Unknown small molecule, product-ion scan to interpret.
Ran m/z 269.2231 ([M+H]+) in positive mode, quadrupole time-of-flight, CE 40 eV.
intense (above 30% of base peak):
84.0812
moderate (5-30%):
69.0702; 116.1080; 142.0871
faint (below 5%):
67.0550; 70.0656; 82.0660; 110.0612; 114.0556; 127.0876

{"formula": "C15H28N2O2", "smiles": "COC1CCN(C(=O)NC2CCCCCCC2)CC1"}
